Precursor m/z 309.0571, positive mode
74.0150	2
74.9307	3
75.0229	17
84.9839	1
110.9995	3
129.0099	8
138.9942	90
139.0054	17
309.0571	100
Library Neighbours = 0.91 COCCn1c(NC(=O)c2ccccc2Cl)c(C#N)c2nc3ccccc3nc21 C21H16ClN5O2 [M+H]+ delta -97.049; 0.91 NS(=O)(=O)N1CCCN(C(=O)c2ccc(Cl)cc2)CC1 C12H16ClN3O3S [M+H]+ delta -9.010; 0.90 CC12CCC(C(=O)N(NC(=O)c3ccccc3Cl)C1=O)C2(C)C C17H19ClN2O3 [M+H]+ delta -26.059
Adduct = [M+H]+
Formula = C13H13ClN4OS
Fragments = 138.9942 C7H4ClO+; 75.0229 C6H3+
Smiles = CSc1nnc2n1CCCN2C(=O)c1ccc(Cl)cc1
Instrument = Orbitrap ID-X, MSn scans merged into one pseudo-MS2
Collision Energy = NCE 15/20/40/45/60 merged
